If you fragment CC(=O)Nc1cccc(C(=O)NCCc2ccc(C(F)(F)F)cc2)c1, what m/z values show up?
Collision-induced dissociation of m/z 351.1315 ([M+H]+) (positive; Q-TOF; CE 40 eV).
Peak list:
92.050 / 0.05 [C6H6N+]; 93.034 / 0.04; 94.065 / 0.10 [C6H8N+]; 120.044 / 0.03 [C7H6NO+]; 133.045 / 0.23 [C9H6F+]; 134.060 / 0.32 [C8H8NO+]; 136.076 / 0.05 [C8H10NO+]; 153.052 / 1.00 [C9H7F2+]; 162.055 / 0.87 [C9H8NO2+]; 173.057 / 0.16 [C9H8F3+]
